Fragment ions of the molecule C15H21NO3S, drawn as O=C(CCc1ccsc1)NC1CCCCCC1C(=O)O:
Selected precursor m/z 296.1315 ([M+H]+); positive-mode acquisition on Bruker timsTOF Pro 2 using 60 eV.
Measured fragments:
65.0389(56) = C5H5+
67.0547(473) = C5H7+
77.0388(160) = C6H5+
79.0542(79) = C6H7+
80.0623(26) = C6H8+
81.0700(30) = C6H9+
91.0550(64) = C7H7+
93.0708(177) = C7H9+
95.0862(671) = C7H11+
97.0115(999) = C5H5S+
97.1019(46) = C7H13+
99.0062(41)
111.0270(266) = C6H7S+
112.1128(39) = C7H14N+
123.0817(22) = C8H11O+
140.1078(32) = C8H14NO+
CCS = 162.2
